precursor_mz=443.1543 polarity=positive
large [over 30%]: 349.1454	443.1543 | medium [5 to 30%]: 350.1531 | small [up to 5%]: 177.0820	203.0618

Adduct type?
[M+H]+
Theoretical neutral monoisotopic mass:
442.1475
Formula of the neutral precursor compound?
C22H23FN4O3S
Fragment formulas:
349.1454 C20H18FN4O+
Propose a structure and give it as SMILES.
CCS(=O)(=O)N1CCCc2cc(NC(=O)c3cc(-c4ccc(F)cc4)nn3C)ccc21
MS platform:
Orbitrap ID-X
Which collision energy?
20% (normalized)
